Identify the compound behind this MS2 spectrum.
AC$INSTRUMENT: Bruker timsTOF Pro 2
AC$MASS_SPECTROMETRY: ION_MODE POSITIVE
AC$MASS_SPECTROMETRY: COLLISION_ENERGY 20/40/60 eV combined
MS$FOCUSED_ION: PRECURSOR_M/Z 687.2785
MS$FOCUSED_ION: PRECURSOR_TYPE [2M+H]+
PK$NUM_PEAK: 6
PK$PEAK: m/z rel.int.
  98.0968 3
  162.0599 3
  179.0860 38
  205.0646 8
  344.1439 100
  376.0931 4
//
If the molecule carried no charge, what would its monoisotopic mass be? 343.1366. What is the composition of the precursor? C30H45F2N6O6S2+. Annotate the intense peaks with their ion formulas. 344.1439 C15H23FN3O3S+. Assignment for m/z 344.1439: C15H23FN3O3S+. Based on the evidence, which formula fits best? C15H22FN3O3S. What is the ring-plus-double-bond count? 6. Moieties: sulfonamide, urea, benzene ring, piperidine, aryl fluoride. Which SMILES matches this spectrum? NS(=O)(=O)CC1CCN(C(=O)NCCc2ccccc2F)CC1.
